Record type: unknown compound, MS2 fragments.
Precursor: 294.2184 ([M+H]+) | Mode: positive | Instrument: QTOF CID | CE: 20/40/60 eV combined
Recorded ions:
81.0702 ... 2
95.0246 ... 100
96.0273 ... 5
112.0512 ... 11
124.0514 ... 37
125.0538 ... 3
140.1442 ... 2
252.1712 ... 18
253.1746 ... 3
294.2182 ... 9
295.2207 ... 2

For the [M+H]+ case the neutral comes to 294.2184 - 1.0073 = 293.2111 Da.
Only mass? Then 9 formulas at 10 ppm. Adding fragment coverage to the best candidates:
C9H27N9S +0.4 ppm, 33%
C16H27N3O2 +2.7 ppm, 93%
C14H32NO3P -2.9 ppm, 92%
C15H32ClNO2 -3.5 ppm, 85%
C11H28ClN7 +5.6 ppm, 86%
Fragment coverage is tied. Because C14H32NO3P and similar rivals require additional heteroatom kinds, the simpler C16H27N3O2 is chosen (+2.7 ppm; RDBE 5).
Top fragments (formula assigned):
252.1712 C13H22N3O2+, loss of propene (C3H6)
124.0514 C5H6N3O+, loss of C11H22O
112.0512 C4H6N3O+, loss of C12H22O
95.0246 C4H3N2O+, loss of C12H25NO
The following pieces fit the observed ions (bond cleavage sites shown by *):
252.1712 *n1nccc1C(=O)NCC1CCOC1C(C)(C)C
124.0514 *CNC(=O)c1ccnn1*
112.0512 *NC(=O)c1ccnn1*
95.0246 *C(=O)c1ccnn1*
The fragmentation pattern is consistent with CC(C)n1nccc1C(=O)NCC1CCOC1C(C)(C)C, formula C16H27N3O2.
